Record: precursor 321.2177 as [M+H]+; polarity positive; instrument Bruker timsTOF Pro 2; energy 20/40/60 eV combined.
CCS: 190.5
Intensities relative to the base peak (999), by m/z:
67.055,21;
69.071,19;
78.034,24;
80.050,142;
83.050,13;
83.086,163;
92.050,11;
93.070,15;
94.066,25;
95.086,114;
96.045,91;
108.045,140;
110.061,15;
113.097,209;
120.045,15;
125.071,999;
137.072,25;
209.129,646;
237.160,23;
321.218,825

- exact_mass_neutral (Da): 320.2100
- What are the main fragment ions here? 209.129 C11H17N2O2+; 125.071 C6H9N2O+; 113.097 C7H13O+
- Neutral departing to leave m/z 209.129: C7H12O
- What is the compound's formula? C18H28N2O3
- What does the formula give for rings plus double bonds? 6
- Propose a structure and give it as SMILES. C1(Oc2cc(CNC3CCOCC3(C)C)ccn2)CCOCC1
